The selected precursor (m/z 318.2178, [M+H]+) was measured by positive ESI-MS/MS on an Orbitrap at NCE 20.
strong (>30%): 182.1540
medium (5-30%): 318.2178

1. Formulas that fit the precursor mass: C18H27N3O2 (+0.6 ppm), C11H27N9S (-1.5 ppm), C13H27F4N3O (+4.7 ppm); 7 CHNOPSFCl formulas within 5 ppm
2. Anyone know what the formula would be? C18H27N3O2
3. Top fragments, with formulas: 182.1540 C11H20NO+
4. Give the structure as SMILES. c1nc(OCC2CCN(CC3CCOC3)CC2)cc(C2CC2)n1
